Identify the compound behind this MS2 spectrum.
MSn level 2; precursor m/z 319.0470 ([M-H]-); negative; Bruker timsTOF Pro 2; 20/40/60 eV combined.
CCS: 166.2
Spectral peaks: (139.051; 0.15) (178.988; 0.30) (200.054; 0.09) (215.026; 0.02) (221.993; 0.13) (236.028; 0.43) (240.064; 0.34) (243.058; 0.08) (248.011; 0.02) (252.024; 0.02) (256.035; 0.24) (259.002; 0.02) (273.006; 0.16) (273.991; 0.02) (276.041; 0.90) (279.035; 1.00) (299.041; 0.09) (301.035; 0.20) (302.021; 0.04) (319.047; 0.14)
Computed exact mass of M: 320.0539
Which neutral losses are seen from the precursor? CHNO (isocyanic acid) to 276.041
Which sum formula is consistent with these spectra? C13H12ClF3N2O2
In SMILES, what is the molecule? NC(=O)C1CCCN1C(=O)c1ccc(Cl)c(C(F)(F)F)c1
